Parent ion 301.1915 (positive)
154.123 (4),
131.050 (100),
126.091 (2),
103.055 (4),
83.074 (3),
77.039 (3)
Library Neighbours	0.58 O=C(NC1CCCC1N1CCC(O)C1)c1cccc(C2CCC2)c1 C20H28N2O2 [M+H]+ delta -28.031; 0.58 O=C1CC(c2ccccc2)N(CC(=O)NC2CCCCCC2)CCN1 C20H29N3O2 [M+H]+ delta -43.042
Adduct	[M+H]+
Formula	C18H24N2O2
Groups	secondary amine; tertiary amine; benzene ring; piperidine; furan
Smiles	c1ccc2oc(CNC3CCN(C4CCOC4)CC3)cc2c1
Instrument	Bruker timsTOF Pro 2
Collision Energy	40 eV
Ccs	168.5
